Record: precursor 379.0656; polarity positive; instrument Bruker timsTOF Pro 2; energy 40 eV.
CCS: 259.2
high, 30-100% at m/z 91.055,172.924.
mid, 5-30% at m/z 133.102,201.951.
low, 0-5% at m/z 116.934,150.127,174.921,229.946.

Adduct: [M+H]+
Formula: C17H19BrN2O3
Smiles: CCC(CNC(=O)CNC(=O)c1ccc(Br)o1)c1ccccc1
